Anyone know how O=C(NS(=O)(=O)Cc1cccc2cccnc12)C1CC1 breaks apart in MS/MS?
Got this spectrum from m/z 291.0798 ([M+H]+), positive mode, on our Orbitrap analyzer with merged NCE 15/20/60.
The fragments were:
* 69.0333 3 <C4H5O+>
* 115.0541 5
* 141.0574 3
* 142.0652 67 <C10H8N+>
* 160.0757 68
* 206.0271 100 <C10H8NO2S+>
* 291.0803 4 <C14H15N2O3S+>
